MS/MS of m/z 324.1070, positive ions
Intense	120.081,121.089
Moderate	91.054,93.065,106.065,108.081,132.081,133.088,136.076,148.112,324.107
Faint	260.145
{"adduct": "[M+H]+", "formula": "C16H18FNO3S", "fragments": "121.089 C8H11N+; 120.081 C8H10N+; 108.081 C7H10N+; 106.065 C7H8N+; 91.054 C7H7+", "name": "2-(4-fluorophenoxy)-N-methyl-N-(4-methylphenyl)ethane-1-sulfonamide", "smiles": "Cc1ccc(N(C)S(=O)(=O)CCOc2ccc(F)cc2)cc1", "instrument": "Bruker timsTOF Pro 2", "collision_energy": "stepped 20/40/60 eV", "ccs": "169.7"}
